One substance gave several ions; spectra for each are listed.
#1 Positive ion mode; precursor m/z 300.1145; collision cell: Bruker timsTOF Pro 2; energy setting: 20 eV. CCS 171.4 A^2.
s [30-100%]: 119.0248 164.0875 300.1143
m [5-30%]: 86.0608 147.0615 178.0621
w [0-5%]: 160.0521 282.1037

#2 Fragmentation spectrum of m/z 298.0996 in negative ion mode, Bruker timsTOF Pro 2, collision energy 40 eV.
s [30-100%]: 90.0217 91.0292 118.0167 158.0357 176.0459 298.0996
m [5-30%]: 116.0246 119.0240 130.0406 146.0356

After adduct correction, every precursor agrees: 299.1072 from 300.1145 as [M+H]+; 299.1069 from 298.0996 as [M-H]-.
Formula: C16H14FN3O2
Fragments: from the [M+H]+ precursor, 178.0621 C8H8N3O2+; 164.0875 C10H11FN+; 147.0615 C10H8F+; 86.0608 C4H8NO+
Smiles: N#Cc1cc(C(=O)N2CC(O)CC2c2ccc(F)cc2)c[nH]1
